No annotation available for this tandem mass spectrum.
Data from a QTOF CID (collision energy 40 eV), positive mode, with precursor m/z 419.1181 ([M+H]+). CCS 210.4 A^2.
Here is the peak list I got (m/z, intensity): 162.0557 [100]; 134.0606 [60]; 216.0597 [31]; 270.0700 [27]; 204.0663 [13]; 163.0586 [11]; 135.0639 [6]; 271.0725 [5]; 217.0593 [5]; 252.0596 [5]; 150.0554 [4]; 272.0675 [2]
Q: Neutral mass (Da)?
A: 418.1100
Q: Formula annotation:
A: C22H18N4O3S
Q: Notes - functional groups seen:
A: amide; lactam; benzene ring; imidazole; thiazole
Q: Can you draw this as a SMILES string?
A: c1c(-c2ccc(NC(=O)CCN3C(=O)COc4ccccc43)cc2)nc2sccn12
